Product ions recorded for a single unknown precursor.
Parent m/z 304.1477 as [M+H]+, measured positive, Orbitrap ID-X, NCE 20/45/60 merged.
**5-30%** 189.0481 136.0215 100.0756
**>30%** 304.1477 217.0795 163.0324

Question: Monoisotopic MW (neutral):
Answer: 303.1405
Question: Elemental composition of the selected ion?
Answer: C16H22N3OS+
Question: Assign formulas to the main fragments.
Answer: 217.0795 C12H13N2S+; 189.0481 C10H9N2S+; 163.0324 C8H7N2S+; 136.0215 C7H6NS+; 100.0756 C5H10NO+
Question: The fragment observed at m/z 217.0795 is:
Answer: C12H13N2S+
Question: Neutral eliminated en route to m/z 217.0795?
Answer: C4H9NO
Question: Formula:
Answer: C16H21N3OS
Question: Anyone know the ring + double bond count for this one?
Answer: 8
Question: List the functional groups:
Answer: alcohol; tertiary amine; aniline nitrogen; benzene ring; piperidine; pyrrolidine; thiazole
Question: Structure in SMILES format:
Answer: C1CN(C2CCN(c3nc4ccccc4s3)CC2)CC1O
Question: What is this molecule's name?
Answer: 1-[1-(1,3-Benzothiazol-2-yl)piperidin-4-yl]pyrrolidin-3-ol
